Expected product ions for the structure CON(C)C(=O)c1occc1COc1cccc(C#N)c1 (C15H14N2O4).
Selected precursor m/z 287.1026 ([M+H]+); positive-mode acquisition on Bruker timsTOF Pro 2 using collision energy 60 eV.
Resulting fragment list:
m=81.035;h=46
m=91.054;h=34
m=101.040;h=44
m=114.046;h=63
m=115.055;h=100
m=116.051;h=60
m=127.055;h=80
m=132.044;h=49
m=169.054;h=54
m=196.041;h=43
